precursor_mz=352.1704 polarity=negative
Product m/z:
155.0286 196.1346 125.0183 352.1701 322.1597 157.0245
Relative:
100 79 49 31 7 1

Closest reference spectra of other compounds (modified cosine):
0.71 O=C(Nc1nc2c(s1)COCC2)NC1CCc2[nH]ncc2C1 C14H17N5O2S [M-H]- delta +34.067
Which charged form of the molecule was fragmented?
[M-H]-
Give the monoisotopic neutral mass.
353.1773
Possible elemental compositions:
C17H27N3O3S (+1.0 ppm), C20H23F4N (+2.9 ppm), C18H20FN7 (+3.6 ppm), C14H26ClF2N5O (-4.9 ppm); 42 CHNOPSFCl formulas within 10 ppm
Which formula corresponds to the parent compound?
C17H27N3O3S
Looking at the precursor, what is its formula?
C17H26N3O3S-
Equivalents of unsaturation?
6
What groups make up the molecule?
alcohol; urea; thiazole
Structure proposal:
CC1CC(C)(C)CC(CO)(NC(=O)Nc2nc3c(s2)COCC3)C1
What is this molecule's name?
1-[1-(hydroxymethyl)-3,3,5-trimethylcyclohexyl]-3-{4H,6H,7H-pyrano[4,3-d][1,3]thiazol-2-yl}urea
MS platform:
Bruker timsTOF Pro 2
Collision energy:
20 eV
CCS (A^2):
190.1
